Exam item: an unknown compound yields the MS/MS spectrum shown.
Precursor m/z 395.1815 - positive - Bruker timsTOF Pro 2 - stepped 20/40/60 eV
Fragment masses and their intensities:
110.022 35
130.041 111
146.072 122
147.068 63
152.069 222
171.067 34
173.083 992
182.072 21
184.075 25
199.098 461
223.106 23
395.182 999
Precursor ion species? [M+H]+. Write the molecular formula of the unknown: C18H21F3N6O. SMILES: O=C1C(N2CCN(c3ccc4nccnc4n3)CC2)CCCN1CC(F)(F)F. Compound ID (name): 3-(4-{pyrido[2,3-b]pyrazin-6-yl}piperazin-1-yl)-1-(2,2,2-trifluoroethyl)piperidin-2-one.
